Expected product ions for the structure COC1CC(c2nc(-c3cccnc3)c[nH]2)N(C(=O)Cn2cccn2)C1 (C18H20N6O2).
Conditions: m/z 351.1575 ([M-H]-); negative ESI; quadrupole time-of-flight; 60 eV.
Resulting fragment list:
- High (>30%): 169.052 182.073 184.087 209.083
- Mid (5-30%): 117.046 144.056 194.072 211.099
- Low (<5%): 105.045 142.041 157.064 158.073 168.056 170.074 192.059
